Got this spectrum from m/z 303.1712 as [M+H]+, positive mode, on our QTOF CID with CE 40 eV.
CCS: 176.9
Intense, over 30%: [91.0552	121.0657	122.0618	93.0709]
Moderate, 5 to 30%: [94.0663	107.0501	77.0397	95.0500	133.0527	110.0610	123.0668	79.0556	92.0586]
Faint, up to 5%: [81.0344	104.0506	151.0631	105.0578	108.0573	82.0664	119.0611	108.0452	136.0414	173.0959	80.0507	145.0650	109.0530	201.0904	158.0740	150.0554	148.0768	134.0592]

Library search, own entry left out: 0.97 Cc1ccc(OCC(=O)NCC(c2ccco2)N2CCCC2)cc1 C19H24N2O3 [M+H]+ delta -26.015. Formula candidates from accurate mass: C10H22N8OS (+0.6 ppm), C17H22N2O3 (+2.9 ppm), C13H26F3O2P (+5.5 ppm), C12H22F4N2O2 (+7.2 ppm); 22 CHNOPSFCl formulas within 10 ppm. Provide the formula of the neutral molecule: C17H22N2O3. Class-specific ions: 77.0397 = phenyl. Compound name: N-[2-(dimethylamino)-2-(furan-2-yl)ethyl]-2-(4-methylphenoxy)acetamide. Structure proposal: Cc1ccc(OCC(=O)NCC(c2ccco2)N(C)C)cc1.
